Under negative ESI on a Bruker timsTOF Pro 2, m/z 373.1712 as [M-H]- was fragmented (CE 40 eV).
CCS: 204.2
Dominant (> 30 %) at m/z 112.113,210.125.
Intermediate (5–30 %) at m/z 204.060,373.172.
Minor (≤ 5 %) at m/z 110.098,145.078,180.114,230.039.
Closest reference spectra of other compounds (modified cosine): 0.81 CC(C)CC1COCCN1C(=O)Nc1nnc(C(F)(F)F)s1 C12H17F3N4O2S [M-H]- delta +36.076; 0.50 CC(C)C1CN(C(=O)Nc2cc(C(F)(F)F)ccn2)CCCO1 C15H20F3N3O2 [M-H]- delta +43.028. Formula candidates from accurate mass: C16H24F6N2O (-2.2 ppm), C19H26N4O2S (+2.2 ppm), C22H28FO2P (-7.0 ppm), C14H31ClN2O7 (-9.4 ppm); 78 CHNOPSFCl formulas within 10 ppm. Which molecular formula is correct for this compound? C19H26N4O2S. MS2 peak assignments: 204.060 C10H10N3S-, 112.113 C7H14N-. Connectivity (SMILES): Cc1cc(C)cc(-c2nnc(NC(=O)N3CCCOC(C(C)C)C3)s2)c1. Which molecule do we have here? N-[5-(3,5-dimethylphenyl)-1,3,4-thiadiazol-2-yl]-2-(propan-2-yl)-1,4-oxazepane-4-carboxamide.
